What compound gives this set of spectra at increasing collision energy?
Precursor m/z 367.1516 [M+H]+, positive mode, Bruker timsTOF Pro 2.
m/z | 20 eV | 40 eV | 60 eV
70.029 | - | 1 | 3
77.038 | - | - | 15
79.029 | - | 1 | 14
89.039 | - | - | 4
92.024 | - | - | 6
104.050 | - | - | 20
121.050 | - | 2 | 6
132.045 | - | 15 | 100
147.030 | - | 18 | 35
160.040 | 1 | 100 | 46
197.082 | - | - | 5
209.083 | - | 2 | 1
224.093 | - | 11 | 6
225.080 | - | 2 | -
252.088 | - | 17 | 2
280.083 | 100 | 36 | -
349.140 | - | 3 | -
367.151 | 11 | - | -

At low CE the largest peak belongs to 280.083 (C14H10N5O2+); by high CE, 132.045 (C8H6NO+) is largest.
Q: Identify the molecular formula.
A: C18H18N6O3
Q: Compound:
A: N-[4-methyl-3-(morpholine-4-carbonyl)phenyl]-[1,2,4]triazolo[1,5-a]pyrimidine-2-carboxamide
Q: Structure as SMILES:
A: Cc1ccc(NC(=O)c2nc3ncccn3n2)cc1C(=O)N1CCOCC1
